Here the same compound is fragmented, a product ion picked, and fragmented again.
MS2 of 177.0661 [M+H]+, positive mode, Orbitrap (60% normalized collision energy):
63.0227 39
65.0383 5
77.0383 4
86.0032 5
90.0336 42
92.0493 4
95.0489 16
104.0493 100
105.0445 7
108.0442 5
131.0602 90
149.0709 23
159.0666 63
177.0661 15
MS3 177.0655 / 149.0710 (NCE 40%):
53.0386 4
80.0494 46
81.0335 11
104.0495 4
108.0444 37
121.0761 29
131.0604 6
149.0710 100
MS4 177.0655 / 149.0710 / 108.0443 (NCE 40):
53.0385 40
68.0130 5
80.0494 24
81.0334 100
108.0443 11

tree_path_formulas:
C9H9N2O2+, minus CO gives C8H9N2O+, minus C2H3N gives C6H6NO+
1. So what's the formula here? C9H8N2O2
2. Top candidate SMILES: Cc1nc2c(C(=O)O)cccc2[nH]1
